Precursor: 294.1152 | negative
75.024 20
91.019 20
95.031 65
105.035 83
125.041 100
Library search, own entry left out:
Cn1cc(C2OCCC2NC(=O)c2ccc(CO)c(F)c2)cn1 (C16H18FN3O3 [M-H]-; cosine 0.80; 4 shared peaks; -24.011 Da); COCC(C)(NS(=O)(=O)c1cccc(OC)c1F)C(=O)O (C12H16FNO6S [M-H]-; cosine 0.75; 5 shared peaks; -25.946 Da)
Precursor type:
[M-H]-
Which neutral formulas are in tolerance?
C15H18FNO4 (+1.7 ppm), C12H19F2NO5 (-2.2 ppm), C16H14FN5 (-2.9 ppm); 27 CHNOPSFCl formulas within 10 ppm
Formula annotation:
C15H18FNO4
Structure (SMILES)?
COc1cccc(C(=O)N(CC(C)C(=O)O)C2CC2)c1F
MS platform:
Bruker timsTOF Pro 2
Which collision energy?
40 eV
Collision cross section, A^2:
169.8
